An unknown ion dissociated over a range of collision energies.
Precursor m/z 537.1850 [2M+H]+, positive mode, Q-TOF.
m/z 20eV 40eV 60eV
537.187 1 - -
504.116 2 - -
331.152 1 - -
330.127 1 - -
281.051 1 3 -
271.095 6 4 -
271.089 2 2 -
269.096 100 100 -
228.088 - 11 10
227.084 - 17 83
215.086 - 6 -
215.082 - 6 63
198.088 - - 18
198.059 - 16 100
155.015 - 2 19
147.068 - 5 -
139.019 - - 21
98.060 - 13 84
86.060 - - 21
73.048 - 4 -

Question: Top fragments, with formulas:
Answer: 227.084 C10H15N2O2S+; 198.059 C9H12NO2S+; 155.015 C7H7O2S+; 98.060 C5H8NO+; 86.060 C4H8NO+
Question: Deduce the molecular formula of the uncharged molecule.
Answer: C12H16N2O3S
Question: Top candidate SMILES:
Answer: C1CC(=O)NCCN1S(=O)(=O)c1ccc(C)cc1
